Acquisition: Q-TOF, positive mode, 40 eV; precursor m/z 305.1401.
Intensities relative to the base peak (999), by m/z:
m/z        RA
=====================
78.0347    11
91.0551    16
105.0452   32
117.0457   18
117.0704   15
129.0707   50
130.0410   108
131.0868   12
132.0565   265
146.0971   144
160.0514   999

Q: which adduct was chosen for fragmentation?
[M+H]+
Which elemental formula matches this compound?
C18H16N4O
Substructures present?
amide; benzene ring; pyridine; pyrrolidine
Which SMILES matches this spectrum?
O=C(c1cnc2nccnc2c1)N1CCC(c2ccccc2)C1
Can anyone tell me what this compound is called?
3-phenyl-1-{pyrido[2,3-b]pyrazine-7-carbonyl}pyrrolidine
